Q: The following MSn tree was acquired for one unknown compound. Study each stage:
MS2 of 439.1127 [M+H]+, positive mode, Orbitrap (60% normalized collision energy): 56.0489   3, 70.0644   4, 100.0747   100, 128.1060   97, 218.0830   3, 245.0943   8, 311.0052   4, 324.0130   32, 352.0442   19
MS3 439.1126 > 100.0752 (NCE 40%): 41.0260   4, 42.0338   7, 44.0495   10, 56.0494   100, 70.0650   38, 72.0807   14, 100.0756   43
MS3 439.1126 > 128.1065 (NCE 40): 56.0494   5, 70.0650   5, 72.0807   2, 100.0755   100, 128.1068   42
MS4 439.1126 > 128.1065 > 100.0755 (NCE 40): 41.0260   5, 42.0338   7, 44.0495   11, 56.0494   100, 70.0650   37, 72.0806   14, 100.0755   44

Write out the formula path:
C22H24BrN4O+ -(C17H14BrN3)-> C5H10NO+
C22H24BrN4O+ -(C15H10BrN3)-> C7H14NO+ -(C2H4)-> C5H10NO+
What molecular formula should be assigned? C22H23BrN4O. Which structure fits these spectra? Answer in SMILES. Brc1ccc(-c2cn3c4ccccc4nc3n2CCCN2CCOCC2)cc1. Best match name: 2-(4-bromophenyl)-1-[3-(4-morpholinyl)propyl]-1H-imidazo[1,2-a]benzimidazole.
